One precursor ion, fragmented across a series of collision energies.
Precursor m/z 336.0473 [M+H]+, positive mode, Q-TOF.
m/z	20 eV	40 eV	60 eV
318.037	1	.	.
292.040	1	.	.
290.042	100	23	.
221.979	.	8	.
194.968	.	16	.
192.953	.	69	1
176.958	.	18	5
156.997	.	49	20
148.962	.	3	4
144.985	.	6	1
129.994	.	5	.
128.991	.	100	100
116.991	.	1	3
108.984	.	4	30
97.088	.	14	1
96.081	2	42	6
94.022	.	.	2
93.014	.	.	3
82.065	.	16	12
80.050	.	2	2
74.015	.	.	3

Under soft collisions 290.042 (C12H14ClFNO2S+) leads; under hard collisions 128.991 (C6H3ClF+) leads.
fragments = 290.042 C12H14ClFNO2S+, 194.968 C6H5ClFO2S+, 192.953 C6H3ClFO2S+, 176.958 C6H3ClFOS+, 128.991 C6H3ClF+, 108.984 C6H2Cl+, 96.081 C6H10N+, 82.065 C5H8N+
formula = C13H15ClFNO4S
smiles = C1CCN(S(=O)(=O)c2cc(F)ccc2Cl)CC1(C)C(=O)O
